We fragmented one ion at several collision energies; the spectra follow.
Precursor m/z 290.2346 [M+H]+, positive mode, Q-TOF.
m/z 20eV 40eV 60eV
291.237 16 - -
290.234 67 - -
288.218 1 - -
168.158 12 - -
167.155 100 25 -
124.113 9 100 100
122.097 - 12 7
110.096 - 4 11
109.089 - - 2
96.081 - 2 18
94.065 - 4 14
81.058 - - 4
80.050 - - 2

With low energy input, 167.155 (C10H19N2+) is the prominent product ion; with high energy input, 124.113 (C8H14N+) is.
Identify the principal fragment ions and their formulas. 167.155 C10H19N2+, 124.113 C8H14N+, 122.097 C8H12N+, 110.096 C7H12N+, 96.081 C6H10N+, 94.065 C6H8N+
Determine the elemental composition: C16H27N5
Structural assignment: C1CC1n1c(C)nnc1CN1CCC2(CCCN(C)C2)C1
